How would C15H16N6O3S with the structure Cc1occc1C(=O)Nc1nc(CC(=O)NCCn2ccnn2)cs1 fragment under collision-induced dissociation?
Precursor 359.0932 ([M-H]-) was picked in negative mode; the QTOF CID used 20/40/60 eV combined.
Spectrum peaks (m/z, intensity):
359.094[100] [C15H15N6O3S-];221.039[100] [C10H9N2O2S-];149.036[58];113.019[20] [C4H5N2S-];141.002[7];187.052[3];107.025[2];121.041[2]
Ion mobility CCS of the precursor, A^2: 181.7
